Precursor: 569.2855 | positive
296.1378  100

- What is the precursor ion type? [2M+Na]+
- Candidate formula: C15H19N3O2
- Instrument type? Bruker timsTOF Pro 2
- Energy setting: 40 eV
- CCS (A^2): 233.1
